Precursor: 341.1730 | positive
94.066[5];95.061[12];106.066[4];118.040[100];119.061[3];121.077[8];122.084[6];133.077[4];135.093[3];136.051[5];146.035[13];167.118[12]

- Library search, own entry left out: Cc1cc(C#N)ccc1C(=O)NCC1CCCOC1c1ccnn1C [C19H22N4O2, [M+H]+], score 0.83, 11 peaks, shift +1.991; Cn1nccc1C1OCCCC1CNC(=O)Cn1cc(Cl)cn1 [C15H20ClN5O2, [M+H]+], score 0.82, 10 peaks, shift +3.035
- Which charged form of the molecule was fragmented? [M+H]+
- Molecular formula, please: C17H20N6O2
- Major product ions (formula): 146.035 C7H4N3O+, 118.040 C6H4N3+, 95.061 C5H7N2+
- Annotated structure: Cn1nccc1C1OCCCC1CNC(=O)c1ccc2nc[nH]c2n1
- MS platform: Bruker timsTOF Pro 2
- CE: 60 eV
- Collision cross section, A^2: 183.3
